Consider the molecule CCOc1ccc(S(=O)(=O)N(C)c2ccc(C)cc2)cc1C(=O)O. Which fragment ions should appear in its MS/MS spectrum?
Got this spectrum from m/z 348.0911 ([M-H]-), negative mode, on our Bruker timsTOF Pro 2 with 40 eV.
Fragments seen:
76.0324:22 92.0271:16 105.0347:8 108.0223:40 120.0821:18 121.0299:25 121.0659:11 139.9939:100 155.9886:40 168.9960:6 185.0272:7 276.0697:3
